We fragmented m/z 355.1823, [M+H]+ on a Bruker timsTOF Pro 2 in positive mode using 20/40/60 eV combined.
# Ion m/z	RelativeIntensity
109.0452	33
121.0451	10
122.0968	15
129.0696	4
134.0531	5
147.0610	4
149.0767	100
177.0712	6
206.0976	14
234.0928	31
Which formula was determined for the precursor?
C21H24FN2O2+
Write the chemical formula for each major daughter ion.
234.0928 C13H13FNO2+, 206.0976 C12H13FNO+, 149.0767 C10H10F+, 122.0968 C8H12N+, 109.0452 C7H6F+
m/z 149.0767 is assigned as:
C10H10F+
For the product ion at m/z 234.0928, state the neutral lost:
C8H11N
Elemental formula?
C21H23FN2O2
Functional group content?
amide; benzene ring; aryl fluoride
Give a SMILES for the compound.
Cc1cccc(C)c1NC(=O)CNC(=O)C1(c2cccc(F)c2)CCC1
